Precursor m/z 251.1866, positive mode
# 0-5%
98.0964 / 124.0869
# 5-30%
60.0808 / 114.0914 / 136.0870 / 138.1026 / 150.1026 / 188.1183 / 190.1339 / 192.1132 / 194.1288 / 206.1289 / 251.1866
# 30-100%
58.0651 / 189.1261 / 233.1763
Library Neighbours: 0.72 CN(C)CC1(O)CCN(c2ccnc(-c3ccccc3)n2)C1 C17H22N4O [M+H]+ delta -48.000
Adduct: [M+H]+
Formula: C13H22N4O
Neutral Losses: H2O (water) to 233.1763
Rdbe: 5
Smiles: CCc1cc(N2CCC(O)(CN(C)C)C2)ncn1
Instrument: Orbitrap ID-X
Collision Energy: NCE 45
